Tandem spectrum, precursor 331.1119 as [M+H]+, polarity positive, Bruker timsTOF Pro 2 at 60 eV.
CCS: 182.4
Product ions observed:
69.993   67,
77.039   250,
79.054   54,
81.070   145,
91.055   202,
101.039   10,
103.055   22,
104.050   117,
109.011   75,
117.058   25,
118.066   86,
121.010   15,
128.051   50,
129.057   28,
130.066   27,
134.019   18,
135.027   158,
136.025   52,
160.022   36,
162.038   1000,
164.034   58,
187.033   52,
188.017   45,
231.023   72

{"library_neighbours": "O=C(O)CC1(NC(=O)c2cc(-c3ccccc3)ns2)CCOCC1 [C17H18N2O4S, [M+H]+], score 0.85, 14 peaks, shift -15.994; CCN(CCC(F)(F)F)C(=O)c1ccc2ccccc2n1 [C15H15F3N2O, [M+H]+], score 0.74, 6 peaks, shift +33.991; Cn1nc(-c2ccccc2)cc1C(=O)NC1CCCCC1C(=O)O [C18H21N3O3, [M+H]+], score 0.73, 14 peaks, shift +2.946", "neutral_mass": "330.1038", "formula": "C17H18N2O3S", "smiles": "O=C(NC1CCCCC1C(=O)O)c1cc(-c2ccccc2)ns1"}
